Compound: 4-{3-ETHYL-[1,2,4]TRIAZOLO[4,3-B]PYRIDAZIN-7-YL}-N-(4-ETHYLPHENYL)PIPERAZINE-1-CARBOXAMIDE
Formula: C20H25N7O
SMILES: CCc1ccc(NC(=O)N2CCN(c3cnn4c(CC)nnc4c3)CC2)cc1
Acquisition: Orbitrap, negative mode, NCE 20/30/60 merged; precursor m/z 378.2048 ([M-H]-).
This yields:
[134.059]=100 [135.067]=9 [188.093]=6 [204.125]=39 [231.136]=62 [257.116]=5 [378.205]=3
